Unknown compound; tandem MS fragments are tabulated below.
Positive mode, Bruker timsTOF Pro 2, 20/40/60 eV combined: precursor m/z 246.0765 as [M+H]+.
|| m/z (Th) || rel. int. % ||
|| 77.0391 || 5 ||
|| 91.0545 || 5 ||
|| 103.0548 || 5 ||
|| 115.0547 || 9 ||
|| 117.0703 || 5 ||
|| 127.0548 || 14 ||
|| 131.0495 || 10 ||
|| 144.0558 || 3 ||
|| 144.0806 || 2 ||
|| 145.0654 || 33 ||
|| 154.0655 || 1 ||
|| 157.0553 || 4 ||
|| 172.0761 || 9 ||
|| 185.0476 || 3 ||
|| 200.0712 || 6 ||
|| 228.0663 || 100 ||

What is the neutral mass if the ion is [M+H]+? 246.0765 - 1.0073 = 245.0692 Da.
Formula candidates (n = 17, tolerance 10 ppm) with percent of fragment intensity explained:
C6H17ClN3O3P -1.6 ppm, 80%
C13H11NO4 +1.7 ppm, 96%
C11H13F2NOS +2.6 ppm, 80%
C8H12ClN5O2 +5.2 ppm, 78%
Final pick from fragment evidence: C13H11NO4, at +1.7 ppm, RDBE 9.
Explained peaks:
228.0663 C13H10NO3+, loss of water (H2O)
200.0712 C12H10NO2+, loss of formic acid (or H2O + CO) (CH2O2)
172.0761 C11H10NO+, loss of C2H2O3
77.0391 C6H5+, loss of C7H7NO4; phenyl
The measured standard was 5-(4-hydroxyphenyl)-6-methyl-2-oxo-1,2-dihydropyridine-3-carboxylic acid (C13H11NO4), SMILES OC(=O)c1cc(-c2ccc(O)cc2)c(C)[nH]c1=O.
